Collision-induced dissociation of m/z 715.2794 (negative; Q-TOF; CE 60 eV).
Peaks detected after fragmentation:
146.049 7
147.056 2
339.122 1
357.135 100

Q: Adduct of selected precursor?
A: [2M-H]-
Q: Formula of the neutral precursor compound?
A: C21H18N4O2
Q: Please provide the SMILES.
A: Cn1c(=O)[nH]c2cc(C(=O)NC(c3ccccc3)c3ccccn3)ccc21
Q: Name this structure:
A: 1-methyl-2-oxo-N-[phenyl(pyridin-2-yl)methyl]-2,3-dihydro-1H-1,3-benzodiazole-5-carboxamide
